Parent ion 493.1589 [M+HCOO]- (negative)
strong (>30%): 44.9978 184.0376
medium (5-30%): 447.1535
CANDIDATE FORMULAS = C23H23F3N2O4 (-0.7 ppm), C17H31ClF2N2O5S (-0.7 ppm), C11H26F6N8S2 (-4.3 ppm); 126 CHNOPSFCl formulas within 5 ppm
FORMULA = C23H23F3N2O4
FRAGMENTS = 447.1535 C23H22F3N2O4-, 184.0376 C9H5F3N-
SMILES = COc1cc(C=CC(=O)NCCn2c(C(F)(F)F)cc3ccccc32)cc(OC)c1OC
NAME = TG6-10-1
INSTRUMENT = Orbitrap ID-X
COLLISION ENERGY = NCE 20%
